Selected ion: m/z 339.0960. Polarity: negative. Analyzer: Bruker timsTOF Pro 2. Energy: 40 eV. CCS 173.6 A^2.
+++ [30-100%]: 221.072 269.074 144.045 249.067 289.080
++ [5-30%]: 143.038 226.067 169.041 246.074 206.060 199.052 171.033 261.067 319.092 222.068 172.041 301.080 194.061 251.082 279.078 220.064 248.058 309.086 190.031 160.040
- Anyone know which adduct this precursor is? [M-H]-
- Empirical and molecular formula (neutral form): C16H15F3N2O3
- What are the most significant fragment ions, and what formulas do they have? 319.092 C16H13F2N2O3-, 289.080 C15H11F2N2O2-, 221.072 C14H9N2O-, 199.052 C11H7N2O2-, 171.033 C10H5NO2-, 169.041 C10H5N2O-, 144.045 C9H6NO-, 143.038 C9H5NO-
- Which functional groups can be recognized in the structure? amide, alcohol, benzene ring, pyridine, pyrrolidine, trifluoromethyl
- Give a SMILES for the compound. O=C(c1c[nH]c(=O)c2ccccc12)N1CCC(C(F)(F)F)C1CO
